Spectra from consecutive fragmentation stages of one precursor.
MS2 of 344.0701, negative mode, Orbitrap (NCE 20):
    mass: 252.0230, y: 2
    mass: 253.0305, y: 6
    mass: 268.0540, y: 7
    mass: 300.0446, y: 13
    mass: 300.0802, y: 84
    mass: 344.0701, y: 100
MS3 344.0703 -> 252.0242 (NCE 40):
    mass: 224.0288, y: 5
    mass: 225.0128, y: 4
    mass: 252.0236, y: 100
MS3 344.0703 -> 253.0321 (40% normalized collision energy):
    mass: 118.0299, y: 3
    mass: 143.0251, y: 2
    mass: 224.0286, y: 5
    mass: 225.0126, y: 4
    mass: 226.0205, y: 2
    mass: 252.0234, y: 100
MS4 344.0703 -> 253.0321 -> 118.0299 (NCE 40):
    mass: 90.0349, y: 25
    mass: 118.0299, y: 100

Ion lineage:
C16H14N3O4S- -(C3H8O3)-> C13H6N3OS-
Q: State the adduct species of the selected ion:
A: [M-H]-
Q: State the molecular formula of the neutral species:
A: C16H15N3O4S
Q: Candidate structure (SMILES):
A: COc1ccc(CNc2ncnc3c(C(=O)O)csc23)c(OC)c1
